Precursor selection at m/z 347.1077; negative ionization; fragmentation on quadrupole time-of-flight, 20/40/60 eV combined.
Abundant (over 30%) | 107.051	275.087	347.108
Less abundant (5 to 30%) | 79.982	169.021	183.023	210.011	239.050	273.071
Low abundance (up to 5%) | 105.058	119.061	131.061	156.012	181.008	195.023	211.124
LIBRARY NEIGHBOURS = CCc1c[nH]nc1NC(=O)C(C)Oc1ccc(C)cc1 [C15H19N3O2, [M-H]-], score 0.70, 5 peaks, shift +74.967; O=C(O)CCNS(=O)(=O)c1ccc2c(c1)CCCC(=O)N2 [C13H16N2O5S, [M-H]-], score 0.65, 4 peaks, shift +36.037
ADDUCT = [M-H]-
NEUTRAL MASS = 348.1144
FORMULA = C17H20N2O4S
PRECURSOR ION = C17H19N2O4S-
SMILES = Cc1cccc(OC(C)C(=O)NCc2cccc(S(N)(=O)=O)c2)c1
